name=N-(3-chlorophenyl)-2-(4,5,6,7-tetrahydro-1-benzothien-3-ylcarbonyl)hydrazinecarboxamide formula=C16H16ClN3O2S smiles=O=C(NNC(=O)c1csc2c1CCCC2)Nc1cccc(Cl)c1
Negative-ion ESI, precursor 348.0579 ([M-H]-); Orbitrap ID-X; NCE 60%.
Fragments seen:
Large [>30%] | 57.0088, 137.0422, 195.0587
Medium [5-30%] | 41.9980, 139.0213, 139.0579, 161.0710
